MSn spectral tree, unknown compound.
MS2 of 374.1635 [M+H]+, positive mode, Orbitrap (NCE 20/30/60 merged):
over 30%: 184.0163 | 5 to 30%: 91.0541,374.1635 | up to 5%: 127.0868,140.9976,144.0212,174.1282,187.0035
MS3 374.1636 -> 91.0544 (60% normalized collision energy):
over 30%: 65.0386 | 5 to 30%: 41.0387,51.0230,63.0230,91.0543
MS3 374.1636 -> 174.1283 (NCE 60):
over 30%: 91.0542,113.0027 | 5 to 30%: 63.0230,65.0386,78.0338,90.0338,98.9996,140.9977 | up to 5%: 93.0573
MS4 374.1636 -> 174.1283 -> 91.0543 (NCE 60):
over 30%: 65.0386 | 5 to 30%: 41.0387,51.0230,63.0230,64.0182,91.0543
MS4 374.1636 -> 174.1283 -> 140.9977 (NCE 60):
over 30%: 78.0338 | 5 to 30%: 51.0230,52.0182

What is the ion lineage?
C20H25ClN3O2+ -(C13H18ClN3O2)-> C7H7+
C20H25ClN3O2+ -(C8H9ClN2O2)-> C12H16N+ -(C5H9N)-> C7H7+
1. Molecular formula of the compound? C20H24ClN3O2
2. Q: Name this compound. Clebopride
3. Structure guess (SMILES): COc1cc(N)c(Cl)cc1C(=O)NC1CCN(Cc2ccccc2)CC1
